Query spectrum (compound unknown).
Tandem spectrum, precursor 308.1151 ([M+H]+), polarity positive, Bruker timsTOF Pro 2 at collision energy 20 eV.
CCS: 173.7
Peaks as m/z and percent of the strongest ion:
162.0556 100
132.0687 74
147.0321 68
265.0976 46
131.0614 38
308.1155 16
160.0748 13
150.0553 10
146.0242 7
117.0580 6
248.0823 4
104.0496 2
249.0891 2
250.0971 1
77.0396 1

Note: [M+H]+ assumed; M = 308.1151 - 1.0073 = 307.1078 Da.
Accurate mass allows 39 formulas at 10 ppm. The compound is C16H13N5O2 (+2.9 ppm, 13 rings plus double bonds).
Which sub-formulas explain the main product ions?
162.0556 C9H8NO2+, loss of C7H6N4
150.0553 C8H8NO2+, loss of C8H6N4
146.0242 C8H4NO2+, loss of C8H10N4
117.0580 C8H7N+, loss of C8H7N4O2
Fragment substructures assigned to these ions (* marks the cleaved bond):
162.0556 *COc1ccc(C#N)cc1OC
150.0553 *Oc1ccc(C#N)cc1OC
146.0242 *Oc1ccc(C#N)cc1OC
Assigned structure COc1cc(C#N)ccc1OCc1nnnn1-c1ccccc1; molecular formula C16H13N5O2.
